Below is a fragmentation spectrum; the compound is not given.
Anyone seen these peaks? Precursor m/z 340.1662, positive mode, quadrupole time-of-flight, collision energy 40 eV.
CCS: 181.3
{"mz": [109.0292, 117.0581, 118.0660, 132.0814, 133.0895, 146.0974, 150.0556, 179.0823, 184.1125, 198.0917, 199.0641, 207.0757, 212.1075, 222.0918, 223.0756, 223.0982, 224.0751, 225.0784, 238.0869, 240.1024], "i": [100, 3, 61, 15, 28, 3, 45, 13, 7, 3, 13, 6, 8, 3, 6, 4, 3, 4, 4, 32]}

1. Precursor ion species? [M+H]+
2. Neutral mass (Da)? 339.1583
3. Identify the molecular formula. C19H21N3O3
4. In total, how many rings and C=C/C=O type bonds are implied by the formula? 11
5. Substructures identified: amide, lactam, aniline nitrogen, benzene ring, piperazine, furan
6. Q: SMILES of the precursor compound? CC1Cc2ccccc2N1Cc1occc1C(=O)N1CCNC(=O)C1
7. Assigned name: 4-{2-[(2-methyl-2,3-dihydro-1H-indol-1-yl)methyl]furan-3-carbonyl}piperazin-2-one
